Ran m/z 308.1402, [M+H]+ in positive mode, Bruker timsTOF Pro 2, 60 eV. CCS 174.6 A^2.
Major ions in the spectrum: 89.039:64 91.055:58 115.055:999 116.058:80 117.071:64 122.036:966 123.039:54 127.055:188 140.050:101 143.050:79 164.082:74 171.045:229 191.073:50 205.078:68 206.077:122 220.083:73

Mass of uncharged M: 307.1321
For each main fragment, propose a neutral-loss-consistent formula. 171.045 C11H7O2+; 122.036 C5H4N3O+; 115.055 C9H7+
Annotate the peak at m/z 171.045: C11H7O2+
Neutral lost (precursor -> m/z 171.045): C7H11N3
What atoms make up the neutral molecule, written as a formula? C18H17N3O2
How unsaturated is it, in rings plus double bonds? 12
Annotation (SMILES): o1ccc(-c2ccccc2)c1C(=O)Nc1cc2n(n1)CCCC2
